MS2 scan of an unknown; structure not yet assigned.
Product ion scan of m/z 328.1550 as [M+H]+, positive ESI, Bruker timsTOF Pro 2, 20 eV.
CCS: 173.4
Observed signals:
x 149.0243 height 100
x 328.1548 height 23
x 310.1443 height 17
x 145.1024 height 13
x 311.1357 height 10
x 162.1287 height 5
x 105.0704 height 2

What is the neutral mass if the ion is [M+H]+? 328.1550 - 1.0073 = 327.1477 Da.
Entry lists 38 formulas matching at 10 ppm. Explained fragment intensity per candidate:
C12H21N7O2S -0.1 ppm, 93%
C16H22FNO5 -1.5 ppm, 93%
C19H21NO4 +2.0 ppm, 93%
C14H22ClN5O2 +4.6 ppm, 93%
C13H22N5O3P +5.2 ppm, 93%
Candidate C19H21NO4 preferred (+2.0 ppm, RDBE 10); candidates such as C12H21N7O2S achieve the same coverage only with more heteroatom kinds.
Main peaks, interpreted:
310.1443 C19H20NO3+, loss of water (H2O)
162.1287 C11H16N+, loss of C8H6O4
149.0243 C8H5O3+, loss of C11H17NO
145.1024 C11H13+, loss of C8H9NO4
Matched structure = N-{3-hydroxy-2-[(4-methylphenyl)methyl]propyl}-1,3-dioxaindane-5-carboxamide, C19H21NO4, Cc1ccc(CC(CO)CNC(=O)c2ccc3c(c2)OCO3)cc1
